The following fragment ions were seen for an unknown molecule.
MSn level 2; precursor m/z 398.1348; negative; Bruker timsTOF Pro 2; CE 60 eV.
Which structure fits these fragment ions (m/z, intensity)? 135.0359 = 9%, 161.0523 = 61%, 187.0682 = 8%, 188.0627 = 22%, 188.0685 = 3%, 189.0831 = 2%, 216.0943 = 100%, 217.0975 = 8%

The [M-H]- assignment implies a neutral mass of 398.1348 + 1.0073 = 399.1421 Da.
Of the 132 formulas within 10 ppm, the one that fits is C21H22FN3O2S (+1.0 ppm, RDBE 12).
Key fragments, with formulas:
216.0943 C12H11FN3-, loss of C9H10O2S
188.0627 C10H7FN3-, loss of C11H14O2S
187.0682 C11H8FN2-, loss of C10H13NO2S
161.0523 C9H6FN2-, loss of C12H15NO2S
135.0359 C7H4FN2-, loss of C14H17NO2S
Answer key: 4-fluoro-2-{1-[3-(methanesulfinylmethyl)benzoyl]piperidin-4-yl}-1H-1,3-benzodiazole (C21H22FN3O2S); SMILES c12nc(C3CCN(C(=O)c4cccc(CS(C)=O)c4)CC3)[nH]c1cccc2F
WARNING: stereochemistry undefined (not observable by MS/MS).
